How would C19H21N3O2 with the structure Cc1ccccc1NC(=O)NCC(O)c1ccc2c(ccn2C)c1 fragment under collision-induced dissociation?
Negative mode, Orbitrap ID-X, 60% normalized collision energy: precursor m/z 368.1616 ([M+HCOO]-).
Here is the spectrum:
(41.998, 20) (CNO-)|(44.998, 100)|(106.066, 13) (C7H8N-)
